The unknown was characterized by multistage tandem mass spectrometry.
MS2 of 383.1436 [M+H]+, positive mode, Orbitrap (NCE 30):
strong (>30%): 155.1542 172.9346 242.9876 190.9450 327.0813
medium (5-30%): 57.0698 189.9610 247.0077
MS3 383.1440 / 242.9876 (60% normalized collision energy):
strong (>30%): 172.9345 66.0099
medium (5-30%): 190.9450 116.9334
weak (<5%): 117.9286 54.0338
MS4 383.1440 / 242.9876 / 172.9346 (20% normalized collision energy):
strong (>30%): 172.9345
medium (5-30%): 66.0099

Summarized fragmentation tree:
C17H28BrN4O+, minus C10H20 gives C7H8BrN4O+, minus C3H6N2 gives C4H2BrN2O+
Which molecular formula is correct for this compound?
C17H27BrN4O
What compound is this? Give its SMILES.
CCC(CC)CN(CCC#N)C(=O)c1nn(C(C)(C)C)cc1Br
Proper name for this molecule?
4-bromo-1-tert-butyl-N-(2-cyanoethyl)-N-(2-ethylbutyl)-1H-pyrazole-3-carboxamide
